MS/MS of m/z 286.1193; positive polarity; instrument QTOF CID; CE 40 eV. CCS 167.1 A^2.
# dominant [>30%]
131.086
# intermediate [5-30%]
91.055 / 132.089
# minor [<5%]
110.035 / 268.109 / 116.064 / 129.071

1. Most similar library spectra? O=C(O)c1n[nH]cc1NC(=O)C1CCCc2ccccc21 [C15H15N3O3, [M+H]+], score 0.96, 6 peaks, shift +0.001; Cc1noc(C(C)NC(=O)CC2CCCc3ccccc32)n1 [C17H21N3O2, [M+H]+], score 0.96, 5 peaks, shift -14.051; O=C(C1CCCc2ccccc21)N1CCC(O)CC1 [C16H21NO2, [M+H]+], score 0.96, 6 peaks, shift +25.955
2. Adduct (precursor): [M+H]+
3. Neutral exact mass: 285.1113
4. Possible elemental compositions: C15H15N3O3 (+2.4 ppm), C12H22ClF2NS (-3.3 ppm), C11H19F3NO2P (+5.2 ppm), C9H16N7O2P (+6.0 ppm); 28 CHNOPSFCl formulas within 10 ppm
5. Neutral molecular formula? C15H15N3O3
6. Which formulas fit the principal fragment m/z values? 268.109 C15H14N3O2+; 131.086 C10H11+; 110.035 C4H4N3O+; 91.055 C7H7+
7. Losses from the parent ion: H2O (water) to 268.109
8. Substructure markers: 91.055 = benzyl/tropylium
9. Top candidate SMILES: CC1(C(=O)Nc2cc(C(=O)O)[nH]n2)CCc2ccccc21
